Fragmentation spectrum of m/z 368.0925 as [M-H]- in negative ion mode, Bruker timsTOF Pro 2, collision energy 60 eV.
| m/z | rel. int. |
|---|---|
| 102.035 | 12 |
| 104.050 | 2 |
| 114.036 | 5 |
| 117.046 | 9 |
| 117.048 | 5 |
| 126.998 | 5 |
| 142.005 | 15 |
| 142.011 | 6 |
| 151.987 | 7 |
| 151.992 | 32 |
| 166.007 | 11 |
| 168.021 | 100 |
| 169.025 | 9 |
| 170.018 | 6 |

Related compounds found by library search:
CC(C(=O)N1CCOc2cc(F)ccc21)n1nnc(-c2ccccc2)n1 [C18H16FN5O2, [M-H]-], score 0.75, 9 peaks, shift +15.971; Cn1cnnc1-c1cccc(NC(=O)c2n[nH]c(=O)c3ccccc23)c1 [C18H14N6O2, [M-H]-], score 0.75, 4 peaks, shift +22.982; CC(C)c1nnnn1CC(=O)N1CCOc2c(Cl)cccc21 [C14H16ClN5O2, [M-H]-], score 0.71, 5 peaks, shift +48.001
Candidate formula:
C18H16ClN5O2
Suggested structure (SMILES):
CC(C(=O)N1CCOc2ccc(Cl)cc21)n1nnc(-c2ccccc2)n1
